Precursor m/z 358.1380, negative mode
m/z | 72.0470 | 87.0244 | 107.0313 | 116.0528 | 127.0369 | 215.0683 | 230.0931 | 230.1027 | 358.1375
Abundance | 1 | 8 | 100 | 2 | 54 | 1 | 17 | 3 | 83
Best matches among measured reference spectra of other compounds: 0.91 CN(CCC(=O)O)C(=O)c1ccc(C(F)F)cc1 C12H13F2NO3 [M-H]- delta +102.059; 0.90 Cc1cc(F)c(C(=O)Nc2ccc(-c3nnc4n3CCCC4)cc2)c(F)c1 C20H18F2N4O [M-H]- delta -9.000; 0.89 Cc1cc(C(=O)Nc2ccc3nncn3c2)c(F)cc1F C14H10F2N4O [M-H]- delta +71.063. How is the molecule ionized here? [M-H]-. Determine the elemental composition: C19H19F2N3O2. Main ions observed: 230.0931 C12H12N3O2-; 127.0369 C7H5F2-; 87.0244 C7H3-. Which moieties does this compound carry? amide; lactam; benzene ring; pyridine; aryl fluoride. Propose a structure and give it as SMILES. Cc1cc(C(=O)NCC2CC(=O)N(C)C2c2ccncc2)c(F)cc1F. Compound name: 2,4-difluoro-5-methyl-N-{[(2R,3S)-1-methyl-5-oxo-2-(pyridin-4-yl)pyrrolidin-3-yl]methyl}benzamide. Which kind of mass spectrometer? Bruker timsTOF Pro 2. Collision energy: 20/40/60 eV combined. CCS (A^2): 185.9.
